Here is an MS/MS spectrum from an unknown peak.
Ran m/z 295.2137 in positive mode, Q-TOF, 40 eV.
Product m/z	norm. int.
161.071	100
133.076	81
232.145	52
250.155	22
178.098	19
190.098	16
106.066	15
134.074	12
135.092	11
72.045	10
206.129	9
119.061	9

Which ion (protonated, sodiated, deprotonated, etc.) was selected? [M+H]+. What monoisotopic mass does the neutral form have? 294.2056. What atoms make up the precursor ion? C15H27N4O2+. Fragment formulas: 250.155 C13H20N3O2+; 232.145 C13H18N3O+; 190.098 C10H12N3O+; 178.098 C9H12N3O+; 161.071 C9H9N2O+; 135.092 C8H11N2+; 133.076 C8H9N2+; 106.066 C7H8N+. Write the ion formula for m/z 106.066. C7H8N+. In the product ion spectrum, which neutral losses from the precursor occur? C2H7N (dimethylamine or ethylamine) to 250.155. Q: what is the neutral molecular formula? C15H26N4O2. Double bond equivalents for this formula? 5. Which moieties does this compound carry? amide; alcohol; tertiary amine; piperidine; pyrazole. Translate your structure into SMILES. CCC(O)CN1CCCC(c2n[nH]cc2C(=O)N(C)C)C1.
